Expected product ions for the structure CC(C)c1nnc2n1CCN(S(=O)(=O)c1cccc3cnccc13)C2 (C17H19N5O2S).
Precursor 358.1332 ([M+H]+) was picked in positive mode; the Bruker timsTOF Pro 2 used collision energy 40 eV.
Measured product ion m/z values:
below 5%:
128.0503 [C9H6N+]; 129.0580 [C9H7N+]; 137.0906
5-30%:
111.0795; 124.0873 [C6H10N3+]; 125.0951; 138.0904; 151.0984 [C7H11N4+]; 358.1341 [C17H20N5O2S+]
above 30% of base peak:
138.1032 [C7H12N3+]; 139.1109; 165.1140 [C8H13N4+]
CCS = 184.5
